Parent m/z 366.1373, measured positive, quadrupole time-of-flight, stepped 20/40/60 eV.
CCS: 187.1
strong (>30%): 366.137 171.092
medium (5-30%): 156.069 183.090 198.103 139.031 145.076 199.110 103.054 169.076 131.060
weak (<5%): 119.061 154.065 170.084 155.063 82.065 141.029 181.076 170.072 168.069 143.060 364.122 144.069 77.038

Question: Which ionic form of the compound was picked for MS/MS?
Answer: [M+H]+
Question: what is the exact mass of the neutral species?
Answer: 365.1295
Question: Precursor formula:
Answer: C21H21ClN3O+
Question: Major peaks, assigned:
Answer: 183.090 C12H11N2+, 171.092 C11H11N2+, 156.069 C10H8N2+
Question: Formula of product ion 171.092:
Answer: C11H11N2+
Question: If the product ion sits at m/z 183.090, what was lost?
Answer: C9H10ClNO
Question: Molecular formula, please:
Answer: C21H20ClN3O
Question: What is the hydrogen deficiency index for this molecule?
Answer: 13
Question: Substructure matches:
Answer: amide, benzene ring, pyridine, aryl chloride
Question: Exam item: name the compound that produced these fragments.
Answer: 2-(3-chlorophenyl)-1-(4-{1H-pyrrolo[2,3-b]pyridin-3-yl}-1,2,3,6-tetrahydropyridin-1-yl)propan-1-one
Question: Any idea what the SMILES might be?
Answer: CC(C(=O)N1CC=C(c2c[nH]c3ncccc23)CC1)c1cccc(Cl)c1
